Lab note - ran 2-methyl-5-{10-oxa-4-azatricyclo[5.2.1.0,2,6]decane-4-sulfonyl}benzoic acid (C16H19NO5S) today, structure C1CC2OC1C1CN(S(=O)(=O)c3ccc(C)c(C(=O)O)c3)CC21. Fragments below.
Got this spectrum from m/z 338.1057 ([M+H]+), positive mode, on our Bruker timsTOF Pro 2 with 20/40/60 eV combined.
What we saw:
77.040 22 C6H5+
79.055 14 C6H7+
82.066 12 C5H8N+
119.050 9 C8H7O+
120.081 12 C8H10N+
135.045 48 C8H7O2+
139.100 20 C8H13NO+
183.012 7 C8H7O3S+
199.007 16 C8H7O4S+
242.049 10 C10H12NO4S+
320.096 100 C16H18NO4S+
338.107 32 C16H20NO5S+
